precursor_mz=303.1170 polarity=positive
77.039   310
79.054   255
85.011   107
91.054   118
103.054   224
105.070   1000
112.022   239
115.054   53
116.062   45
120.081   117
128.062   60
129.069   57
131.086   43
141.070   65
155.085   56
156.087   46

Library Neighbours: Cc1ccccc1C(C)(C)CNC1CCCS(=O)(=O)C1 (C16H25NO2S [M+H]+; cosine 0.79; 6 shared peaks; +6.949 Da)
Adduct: [M+H-H2O]+
Formula: C16H20N2O3S
Diagnostic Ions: 91.054 = benzyl/tropylium; 77.039 = phenyl
Smiles: Cc1sc(=O)n(CCC(=O)NCc2cccc(CO)c2)c1C
Instrument: Bruker timsTOF Pro 2
Collision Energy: 60 eV
Ccs: 159.5
